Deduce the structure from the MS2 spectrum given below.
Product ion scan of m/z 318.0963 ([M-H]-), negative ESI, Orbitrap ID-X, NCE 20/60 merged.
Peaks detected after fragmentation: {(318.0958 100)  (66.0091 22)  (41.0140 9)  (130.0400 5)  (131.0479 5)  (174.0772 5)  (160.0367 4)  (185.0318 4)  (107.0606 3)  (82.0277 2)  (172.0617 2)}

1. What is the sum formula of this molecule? C15H12F3N5
2. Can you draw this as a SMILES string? FC(F)(F)c1cccc(Nc2c3c(nc4ncnn24)CCC3)c1
